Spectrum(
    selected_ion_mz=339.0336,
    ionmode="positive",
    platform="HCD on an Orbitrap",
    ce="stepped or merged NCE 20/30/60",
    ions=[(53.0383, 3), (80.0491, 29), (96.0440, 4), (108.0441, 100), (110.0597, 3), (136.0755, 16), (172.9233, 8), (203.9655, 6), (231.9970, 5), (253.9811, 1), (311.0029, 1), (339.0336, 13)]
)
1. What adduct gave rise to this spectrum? [M+H]+
2. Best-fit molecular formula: C14H15BrN2O3
3. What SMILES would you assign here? CCOc1ncccc1CN(C)C(=O)c1ccc(Br)o1
4. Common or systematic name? 5-BROMO-N-[(2-ETHOXYPYRIDIN-3-YL)METHYL]-N-METHYLFURAN-2-CARBOXAMIDE
